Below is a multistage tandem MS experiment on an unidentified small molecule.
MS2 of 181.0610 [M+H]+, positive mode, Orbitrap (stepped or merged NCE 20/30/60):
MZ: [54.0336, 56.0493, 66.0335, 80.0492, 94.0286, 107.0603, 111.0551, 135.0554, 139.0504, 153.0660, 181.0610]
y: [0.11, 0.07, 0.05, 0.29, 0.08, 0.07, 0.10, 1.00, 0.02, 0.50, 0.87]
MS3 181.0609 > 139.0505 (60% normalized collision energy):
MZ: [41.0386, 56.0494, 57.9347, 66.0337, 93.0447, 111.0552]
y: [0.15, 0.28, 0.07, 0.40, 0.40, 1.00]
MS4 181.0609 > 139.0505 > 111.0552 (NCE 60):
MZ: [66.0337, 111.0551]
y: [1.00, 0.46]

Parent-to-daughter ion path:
C8H9N2O3+ -(C2H2O)-> C6H7N2O2+ -(CO)-> C5H7N2O+
1. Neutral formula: C8H8N2O3
2. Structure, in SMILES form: CC(=O)Nc1ccc(C(=O)O)nc1
